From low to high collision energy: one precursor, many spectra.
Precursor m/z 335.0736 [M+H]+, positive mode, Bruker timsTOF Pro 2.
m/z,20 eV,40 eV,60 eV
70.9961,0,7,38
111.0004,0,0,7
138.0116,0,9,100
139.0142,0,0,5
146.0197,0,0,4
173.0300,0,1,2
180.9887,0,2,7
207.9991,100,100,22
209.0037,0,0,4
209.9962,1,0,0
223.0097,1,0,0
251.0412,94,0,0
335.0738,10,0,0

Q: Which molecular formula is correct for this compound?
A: C15H15ClN4OS
Q: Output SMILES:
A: c1cc(-c2nc(CN(C)Cc3noc(C)n3)cs2)ccc1Cl
